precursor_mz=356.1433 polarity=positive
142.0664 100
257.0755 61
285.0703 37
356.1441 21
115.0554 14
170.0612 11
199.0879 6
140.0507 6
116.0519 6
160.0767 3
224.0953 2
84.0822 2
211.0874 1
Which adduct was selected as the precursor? [M+H]+. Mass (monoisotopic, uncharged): 355.1354. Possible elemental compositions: C19H21N3O2S (+1.6 ppm), C13H23F2N3O4S (-4.8 ppm), C13H23ClF5NO2 (+6.4 ppm), C13H26ClN3O4S (+7.8 ppm); 72 CHNOPSFCl formulas within 10 ppm. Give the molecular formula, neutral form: C19H21N3O2S. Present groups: amide, thioether, benzene ring, pyridine, pyrrolidine. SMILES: Cc1cc(C(=O)N2CSCC2C(=O)N2CCCC2)nc2ccccc12. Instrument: Bruker timsTOF Pro 2. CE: 20/40/60 eV combined. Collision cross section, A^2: 183.5.
